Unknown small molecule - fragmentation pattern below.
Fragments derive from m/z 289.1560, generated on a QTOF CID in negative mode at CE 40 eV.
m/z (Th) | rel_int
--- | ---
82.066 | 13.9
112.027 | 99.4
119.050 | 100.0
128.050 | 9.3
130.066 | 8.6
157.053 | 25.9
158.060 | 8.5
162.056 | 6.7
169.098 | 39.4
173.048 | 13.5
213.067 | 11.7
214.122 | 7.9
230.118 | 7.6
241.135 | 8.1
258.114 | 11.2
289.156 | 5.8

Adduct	[M-H]-
Formula	C16H22N2O3
Smiles	C(CC(C)C)(NC(=O)c1ccc2c(c1)COC2)C(=O)NC
